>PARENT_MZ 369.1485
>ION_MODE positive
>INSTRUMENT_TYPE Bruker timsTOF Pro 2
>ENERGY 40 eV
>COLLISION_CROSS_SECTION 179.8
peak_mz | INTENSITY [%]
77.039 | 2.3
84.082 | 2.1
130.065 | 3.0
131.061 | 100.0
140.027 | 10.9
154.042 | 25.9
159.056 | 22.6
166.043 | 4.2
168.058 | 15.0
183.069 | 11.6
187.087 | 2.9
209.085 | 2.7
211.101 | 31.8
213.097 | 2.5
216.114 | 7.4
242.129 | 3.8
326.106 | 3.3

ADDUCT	[M+H]+
FORMULA	C20H21ClN4O
GROUPS	amide, aniline nitrogen, benzene ring, pyrazole, aryl chloride
SMILES	O=C(Cc1ccc2cn[nH]c2c1)N1CCCN(c2ccccc2Cl)CC1
